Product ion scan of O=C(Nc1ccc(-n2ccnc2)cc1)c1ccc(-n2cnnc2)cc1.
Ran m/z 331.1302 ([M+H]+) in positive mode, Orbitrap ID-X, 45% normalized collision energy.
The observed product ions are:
peaks = [(133.0759, 0.03), (144.0443, 0.03), (145.0396, 0.17), (159.0789, 0.09), (160.0868, 0.10), (161.0709, 0.36), (172.0506, 0.04), (186.0661, 0.04), (304.1192, 1.00)]
